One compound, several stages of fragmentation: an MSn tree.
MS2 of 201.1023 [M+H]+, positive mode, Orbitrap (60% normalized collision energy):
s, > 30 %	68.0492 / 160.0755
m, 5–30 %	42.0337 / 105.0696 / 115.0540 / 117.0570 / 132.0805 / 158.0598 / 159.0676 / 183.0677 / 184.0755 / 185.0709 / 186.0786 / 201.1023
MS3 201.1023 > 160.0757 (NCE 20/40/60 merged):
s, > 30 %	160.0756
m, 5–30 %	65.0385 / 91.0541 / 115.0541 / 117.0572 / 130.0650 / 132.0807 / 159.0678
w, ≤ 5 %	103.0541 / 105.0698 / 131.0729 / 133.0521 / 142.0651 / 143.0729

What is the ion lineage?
C12H13N2O+ -(C2H3N)-> C10H10NO+
Anyone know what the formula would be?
C12H12N2O
Deduced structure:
CC1=NCCc2c1[nH]c1cc(O)ccc21
What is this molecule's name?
harmalol
Which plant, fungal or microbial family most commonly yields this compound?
Nitrariaceae
